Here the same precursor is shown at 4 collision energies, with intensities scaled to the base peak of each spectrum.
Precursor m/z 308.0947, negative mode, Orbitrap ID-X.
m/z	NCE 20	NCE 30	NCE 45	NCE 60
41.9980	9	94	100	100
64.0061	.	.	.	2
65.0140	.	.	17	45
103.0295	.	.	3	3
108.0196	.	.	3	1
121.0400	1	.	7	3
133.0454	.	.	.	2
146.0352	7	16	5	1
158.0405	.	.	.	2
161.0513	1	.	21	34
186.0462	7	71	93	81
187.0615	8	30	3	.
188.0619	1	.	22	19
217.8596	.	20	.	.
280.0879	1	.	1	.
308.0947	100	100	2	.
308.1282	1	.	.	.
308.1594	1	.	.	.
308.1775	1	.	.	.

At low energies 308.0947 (C16H11FN5O-) dominates the spectrum; 41.9980 (CNO-) does so at high energies.
How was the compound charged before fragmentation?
[M-H]-
Identify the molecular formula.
C16H12FN5O
Which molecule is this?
N'-{[3-(4-fluorophenyl)-1H-pyrazol-4-yl]methylene}isonicotinohydrazide
Elucidated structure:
c1(-c2[nH]ncc2C=NNC(=O)c2ccncc2)ccc(F)cc1
